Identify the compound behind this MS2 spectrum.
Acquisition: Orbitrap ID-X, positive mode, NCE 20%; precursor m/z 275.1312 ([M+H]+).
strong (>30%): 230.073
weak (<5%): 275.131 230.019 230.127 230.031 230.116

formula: C16H19ClN2
smiles: CN(C)CCC(c1ccc(Cl)cc1)c1ccccn1
name: Dexchlorpheniramine
